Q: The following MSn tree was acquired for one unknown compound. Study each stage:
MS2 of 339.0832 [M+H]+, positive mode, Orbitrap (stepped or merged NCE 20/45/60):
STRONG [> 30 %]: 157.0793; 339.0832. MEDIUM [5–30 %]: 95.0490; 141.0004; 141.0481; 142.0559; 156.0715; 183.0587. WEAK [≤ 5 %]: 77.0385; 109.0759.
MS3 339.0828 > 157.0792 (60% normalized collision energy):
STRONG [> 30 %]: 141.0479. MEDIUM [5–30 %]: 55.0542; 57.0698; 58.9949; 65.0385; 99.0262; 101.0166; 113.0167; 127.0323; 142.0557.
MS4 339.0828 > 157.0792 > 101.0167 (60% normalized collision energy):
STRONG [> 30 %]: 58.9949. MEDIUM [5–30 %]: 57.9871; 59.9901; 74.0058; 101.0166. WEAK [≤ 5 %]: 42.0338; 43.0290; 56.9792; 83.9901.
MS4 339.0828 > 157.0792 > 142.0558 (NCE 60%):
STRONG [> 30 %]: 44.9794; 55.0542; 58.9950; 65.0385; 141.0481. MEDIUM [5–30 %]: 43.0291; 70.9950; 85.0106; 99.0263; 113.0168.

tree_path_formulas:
C15H19N2O3S2+ -(C8H6O3S)-> C7H13N2S+ -(C4H8)-> C3H5N2S+
C15H19N2O3S2+ -(C8H6O3S)-> C7H13N2S+ -(CH3)-> C6H10N2S+
Identify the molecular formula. C15H18N2O3S2. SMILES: CC(C)(C)c1csc(NC(=O)CS(=O)(=O)c2ccccc2)n1.
